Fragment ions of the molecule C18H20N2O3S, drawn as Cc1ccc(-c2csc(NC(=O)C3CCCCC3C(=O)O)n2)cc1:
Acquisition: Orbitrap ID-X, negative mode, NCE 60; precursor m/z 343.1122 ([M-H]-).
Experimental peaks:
MAJOR [>30%]: 189.0482,153.0549,109.0652,71.9907. MODERATE [5-30%]: 57.9752.
